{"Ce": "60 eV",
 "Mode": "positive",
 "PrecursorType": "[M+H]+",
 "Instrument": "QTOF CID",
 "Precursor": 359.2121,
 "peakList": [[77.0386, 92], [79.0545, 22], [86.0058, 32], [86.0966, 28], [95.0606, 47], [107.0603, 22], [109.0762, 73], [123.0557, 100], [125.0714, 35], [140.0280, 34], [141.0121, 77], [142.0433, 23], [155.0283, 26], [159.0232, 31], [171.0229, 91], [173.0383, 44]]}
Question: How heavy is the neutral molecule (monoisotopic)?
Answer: 358.2039
Question: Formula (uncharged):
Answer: C16H30N4O3S
Question: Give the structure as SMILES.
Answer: CCN(CC)S(=O)(=O)c1c(C)nn(CC(=O)NC(C)(C)CC)c1C
